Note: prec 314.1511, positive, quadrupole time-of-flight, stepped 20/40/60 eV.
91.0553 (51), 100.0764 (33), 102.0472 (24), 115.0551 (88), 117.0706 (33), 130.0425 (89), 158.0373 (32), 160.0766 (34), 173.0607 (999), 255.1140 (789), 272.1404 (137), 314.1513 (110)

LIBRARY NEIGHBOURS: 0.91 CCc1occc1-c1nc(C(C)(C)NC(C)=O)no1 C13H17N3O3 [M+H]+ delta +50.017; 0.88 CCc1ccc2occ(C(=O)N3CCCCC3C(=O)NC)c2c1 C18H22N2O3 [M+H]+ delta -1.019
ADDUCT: [M+H]+
FORMULA: C17H19N3O3
FRAGMENTS: 272.1404 C15H18N3O2+, 255.1140 C15H15N2O2+, 115.0551 C9H7+, 100.0764 C5H10NO+, 91.0553 C7H7+
SMILES: O=C(C)NC(C)(C)c1noc(-c2coc3ccc(CC)cc23)n1
